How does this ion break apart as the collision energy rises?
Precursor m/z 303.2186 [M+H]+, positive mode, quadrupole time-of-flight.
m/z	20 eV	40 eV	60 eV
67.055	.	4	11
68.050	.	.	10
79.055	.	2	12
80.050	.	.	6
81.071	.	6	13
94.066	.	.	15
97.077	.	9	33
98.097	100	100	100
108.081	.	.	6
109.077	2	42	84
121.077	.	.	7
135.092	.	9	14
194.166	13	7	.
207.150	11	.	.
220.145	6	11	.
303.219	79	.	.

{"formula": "C17H26N4O", "smiles": "C1CCCCC(c2c(C)n[nH]c2C)N1C(=O)NC1CC=CC1", "name": "N-(cyclopent-3-en-1-yl)-2-(3,5-dimethyl-1H-pyrazol-4-yl)azepane-1-carboxamide"}
